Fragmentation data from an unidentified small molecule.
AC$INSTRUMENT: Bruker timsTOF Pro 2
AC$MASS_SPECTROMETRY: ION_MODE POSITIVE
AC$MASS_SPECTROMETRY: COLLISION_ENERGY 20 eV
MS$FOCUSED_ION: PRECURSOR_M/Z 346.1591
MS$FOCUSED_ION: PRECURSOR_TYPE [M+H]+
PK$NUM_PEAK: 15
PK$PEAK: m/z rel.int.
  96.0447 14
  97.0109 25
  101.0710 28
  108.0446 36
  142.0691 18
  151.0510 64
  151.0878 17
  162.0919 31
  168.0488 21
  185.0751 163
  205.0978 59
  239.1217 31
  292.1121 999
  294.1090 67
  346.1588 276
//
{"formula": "C18H23N3O2S", "smiles": "CCN(Cc1cccs1)C(=O)NCc1ccc(OCC2CC2)nc1"}
